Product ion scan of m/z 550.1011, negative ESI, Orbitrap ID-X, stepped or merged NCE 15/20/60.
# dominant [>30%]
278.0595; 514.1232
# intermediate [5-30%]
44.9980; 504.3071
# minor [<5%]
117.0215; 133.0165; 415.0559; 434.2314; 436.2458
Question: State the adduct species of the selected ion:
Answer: [M+Cl]-
Question: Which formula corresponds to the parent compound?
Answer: C25H23F2N3O5S
Question: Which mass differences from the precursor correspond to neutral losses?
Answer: ClH (hydrogen chloride) to 514.1232
Question: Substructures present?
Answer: nitrile, sulfonamide, urea, benzene ring
Question: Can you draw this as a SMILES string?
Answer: CC(C)(C)NC(=O)NS(=O)(=O)c1cc(C#N)ccc1Oc1cccc(-c2ccc(OC(F)F)cc2)c1
